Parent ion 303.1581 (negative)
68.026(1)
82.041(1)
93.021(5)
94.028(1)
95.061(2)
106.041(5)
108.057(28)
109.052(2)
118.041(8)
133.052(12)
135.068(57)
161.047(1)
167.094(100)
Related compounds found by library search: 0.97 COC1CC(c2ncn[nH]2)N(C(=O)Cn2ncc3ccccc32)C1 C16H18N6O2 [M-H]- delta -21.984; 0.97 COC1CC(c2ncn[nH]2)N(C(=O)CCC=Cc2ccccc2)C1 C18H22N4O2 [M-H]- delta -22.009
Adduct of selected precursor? [M-H]-
MONOISOTOPIC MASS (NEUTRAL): 304.1648
Candidate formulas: C14H20N6O2 (+2.0 ppm), C14H28N2OS2 (+3.5 ppm), C9H21ClN10 (+4.8 ppm), C15H29O2PS (+9.2 ppm), C9H18F2N10 (-9.9 ppm); 23 CHNOPSFCl formulas within 10 ppm
What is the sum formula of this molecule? C14H20N6O2
Which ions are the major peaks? 167.094 C7H11N4O-; 135.068 C6H7N4-; 133.052 C6H5N4-; 118.041 C6H4N3-; 108.057 C5H6N3-
Structure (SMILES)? c1(C2CC(OC)CN2C(=O)Cn2nc(C)cc2C)ncn[nH]1
Can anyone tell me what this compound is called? 2-(3,5-dimethyl-1H-pyrazol-1-yl)-1-[(2S,4R)-4-methoxy-2-(1H-1,2,4-triazol-5-yl)pyrrolidin-1-yl]ethan-1-one
MS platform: Bruker timsTOF Pro 2
Collision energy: 40 eV
Collision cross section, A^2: 174.8
